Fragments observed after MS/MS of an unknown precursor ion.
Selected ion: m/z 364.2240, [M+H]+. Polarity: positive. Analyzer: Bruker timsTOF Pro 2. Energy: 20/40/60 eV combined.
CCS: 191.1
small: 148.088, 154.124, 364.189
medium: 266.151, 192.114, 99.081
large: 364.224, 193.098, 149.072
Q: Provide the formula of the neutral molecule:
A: C19H29N3O4
Q: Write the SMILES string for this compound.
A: CC1Cc2c(C(=O)N(CC3CCOCC3)C3COC3)nn(C)c2C(C)O1
